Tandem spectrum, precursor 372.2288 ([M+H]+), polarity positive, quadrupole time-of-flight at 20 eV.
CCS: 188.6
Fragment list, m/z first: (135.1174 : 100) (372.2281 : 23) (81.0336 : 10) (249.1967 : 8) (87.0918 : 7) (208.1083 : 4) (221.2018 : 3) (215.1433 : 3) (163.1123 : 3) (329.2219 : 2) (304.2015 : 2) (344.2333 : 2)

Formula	C21H29N3O3
Groups	amide, urea, piperazine, furan
Name	4-(adamantane-1-carbonyl)-N-[(furan-2-yl)methyl]piperazine-1-carboxamide
Smiles	O=C(NCc1ccco1)N1CCN(C(=O)C23CC4CC(CC(C4)C2)C3)CC1
